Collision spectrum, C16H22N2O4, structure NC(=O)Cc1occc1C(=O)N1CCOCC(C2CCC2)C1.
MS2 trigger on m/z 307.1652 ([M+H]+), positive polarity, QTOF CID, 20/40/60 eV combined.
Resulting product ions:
307.166	31
290.139	100
262.144	14
156.139	43
153.054	2
152.035	19
135.008	30
124.040	83
109.029	94
107.013	3
96.044	11
95.086	3
95.013	16
74.060	5
69.033	4
Collision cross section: 170.9
